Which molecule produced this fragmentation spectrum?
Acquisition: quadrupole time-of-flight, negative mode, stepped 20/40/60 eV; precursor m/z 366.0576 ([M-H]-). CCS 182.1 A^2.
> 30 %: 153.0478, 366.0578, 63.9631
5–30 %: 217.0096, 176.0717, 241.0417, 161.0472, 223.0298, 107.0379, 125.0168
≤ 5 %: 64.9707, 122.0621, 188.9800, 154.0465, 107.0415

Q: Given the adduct [M-H]-, what is the neutral mass? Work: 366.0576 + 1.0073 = 367.0649 Da.
Elemental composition C17H18ClNO4S (+1.0 ppm, RDBE 9), picked from 137 formulas within 10 ppm.
Formulas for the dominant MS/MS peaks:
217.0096 C9H10ClO2S-, loss of C8H7NO2
176.0717 C10H10NO2-, loss of C7H7ClO2S
161.0472 C9H7NO2-, loss of C8H10ClO2S
125.0168 C7H6Cl-, loss of C10H11NO4S
107.0379 C6H5NO-, loss of C11H12ClO3S
64.9707 HO2S-, loss of C17H16ClNO2
63.9631 O2S-, loss of C17H17ClNO2
Substructures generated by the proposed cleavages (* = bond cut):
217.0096 *C(C)S(=O)(=O)Cc1cccc(Cl)c1
176.0717 *C(C)C(=O)Nc1ccccc1OC
125.0168 *Cc1cccc(Cl)c1
107.0379 *Nc1ccccc1O*
Our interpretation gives 2-[(3-chlorophenyl)methanesulfonyl]-N-(2-methoxyphenyl)propanamide (C17H18ClNO4S): COc1ccccc1NC(=O)C(C)S(=O)(=O)Cc1cccc(Cl)c1
